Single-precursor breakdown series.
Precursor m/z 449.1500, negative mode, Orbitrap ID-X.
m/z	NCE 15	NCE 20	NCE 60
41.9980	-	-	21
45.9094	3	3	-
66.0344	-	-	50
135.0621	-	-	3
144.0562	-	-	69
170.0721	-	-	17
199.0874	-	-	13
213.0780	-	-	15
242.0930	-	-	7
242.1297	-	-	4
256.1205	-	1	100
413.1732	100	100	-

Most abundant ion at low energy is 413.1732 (C23H21N6O2-); at high energy it is 256.1205 (C13H14N5O-).
Adduct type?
[M+Cl]-
Main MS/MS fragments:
413.1732 C23H21N6O2-, 256.1205 C13H14N5O-, 213.0780 C11H9N4O-, 199.0874 C12H11N2O-, 144.0562 C8H6N3-, 66.0344 C4H4N-, 41.9980 CNO-
Formula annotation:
C23H22N6O2
Exam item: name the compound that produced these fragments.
2-(1H-INDOL-3-YL)-1-{4-[5-(PYRIDIN-4-YL)-1H-PYRAZOLE-3-CARBONYL]PIPERAZIN-1-YL}ETHAN-1-ONE
Proposed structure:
O=C(Cc1c[nH]c2ccccc12)N1CCN(C(=O)c2cc(-c3ccncc3)n[nH]2)CC1
